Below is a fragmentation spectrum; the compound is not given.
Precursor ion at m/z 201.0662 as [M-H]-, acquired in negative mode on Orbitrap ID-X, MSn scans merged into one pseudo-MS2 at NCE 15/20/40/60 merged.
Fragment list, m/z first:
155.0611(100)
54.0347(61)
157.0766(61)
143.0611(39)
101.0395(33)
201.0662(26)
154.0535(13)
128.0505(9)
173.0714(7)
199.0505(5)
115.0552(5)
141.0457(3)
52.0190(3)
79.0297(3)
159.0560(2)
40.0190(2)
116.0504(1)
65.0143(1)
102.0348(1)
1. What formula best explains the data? C11H10N2O2
2. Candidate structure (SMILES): O=C(O)Cn1ccc(-c2ccccc2)n1
3. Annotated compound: (3-phenyl-1H-pyrazol-1-yl)acetic acid
